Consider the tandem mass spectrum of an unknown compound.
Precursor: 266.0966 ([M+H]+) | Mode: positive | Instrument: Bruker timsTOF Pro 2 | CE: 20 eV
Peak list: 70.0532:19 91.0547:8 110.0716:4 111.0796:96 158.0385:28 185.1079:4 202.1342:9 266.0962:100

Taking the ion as [M+H]+, the neutral mass is 266.0966 - 1.0073 = 265.0893 Da.
There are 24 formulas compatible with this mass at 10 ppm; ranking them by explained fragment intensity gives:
C9H16FN3O3S -1.2 ppm, 100%
C12H15N3O2S +3.1 ppm, 100%
C9H14ClF2N5 -4.7 ppm, 95%
Rather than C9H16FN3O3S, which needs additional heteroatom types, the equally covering C12H15N3O2S is selected (+3.1 ppm, RDBE 7).
Main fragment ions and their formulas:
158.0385 C5H8N3OS+, loss of C7H8O
110.0716 C5H8N3+, loss of C7H8O2S
91.0547 C7H7+, loss of C5H9N3O2S; benzyl/tropylium
Fragments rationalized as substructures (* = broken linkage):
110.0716 *Nc1c(C)n[nH]c1C
91.0547 *Cc1ccccc1
Everything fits N-(3,5-dimethyl-1H-pyrazol-4-yl)-1-phenylmethanesulfonamide, C12H15N3O2S, SMILES Cc1n[nH]c(C)c1NS(=O)(=O)Cc1ccccc1.
